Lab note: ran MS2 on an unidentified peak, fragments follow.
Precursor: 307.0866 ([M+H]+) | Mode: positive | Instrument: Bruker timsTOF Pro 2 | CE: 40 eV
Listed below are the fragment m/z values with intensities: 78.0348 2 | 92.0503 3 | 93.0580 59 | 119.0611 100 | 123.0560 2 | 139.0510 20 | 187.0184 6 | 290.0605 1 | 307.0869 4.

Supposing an [M+H]+ ion, M works out to 307.0866 - 1.0073 = 306.0793 Da.
65 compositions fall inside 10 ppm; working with C13H14N4O3S (+2.2 ppm; RDBE 9).
Main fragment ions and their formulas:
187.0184 C6H7N2O3S+, loss of C7H8N2
119.0611 C7H7N2+, loss of C6H8N2O3S
93.0580 C6H7N+, loss of C7H8N3O3S
92.0503 C6H6N+, loss of C7H9N3O3S
Fragment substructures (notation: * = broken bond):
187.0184 *S(=O)(=O)c1cc(C(N)=O)n(C)c1
119.0611 *N1CCc2cnccc21
93.0580 *Cc1cnccc1*
92.0503 *Cc1cnccc1*
Conclusion: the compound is C1Cc2cnccc2N1S(=O)(=O)c1cc(C(N)=O)n(C)c1, formula C13H14N4O3S.
